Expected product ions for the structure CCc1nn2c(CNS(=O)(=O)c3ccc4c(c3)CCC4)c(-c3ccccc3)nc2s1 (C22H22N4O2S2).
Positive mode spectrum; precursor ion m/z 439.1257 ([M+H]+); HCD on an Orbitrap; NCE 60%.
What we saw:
117.057	12
128.049	4
135.080	8
145.076	15
146.060	14
160.022	3
175.033	7
187.032	100
202.043	50	C10H8N3S+
230.075	23	C12H12N3S+
242.075	75	C13H12N3S+
257.086	4	C13H13N4S+
